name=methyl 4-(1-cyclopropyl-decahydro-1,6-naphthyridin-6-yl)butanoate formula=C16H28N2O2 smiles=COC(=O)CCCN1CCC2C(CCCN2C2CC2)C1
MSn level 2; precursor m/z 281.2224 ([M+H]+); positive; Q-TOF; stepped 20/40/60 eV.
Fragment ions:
>30%: m/z 281.223 [C16H29N2O2+] 156.102 [C8H14NO2+] 101.060 [C5H9O2+]
5-30%: m/z 138.128 [C9H16N+] 130.087 [C6H12NO2+] 124.113 [C8H14N+] 112.113 [C7H14N+] 98.060 [C5H8NO+]
<5%: m/z 196.134 [C11H18NO2+] 152.144 [C10H18N+] 150.129 [C10H16N+] 96.081 [C6H10N+] 70.066 [C4H8N+]
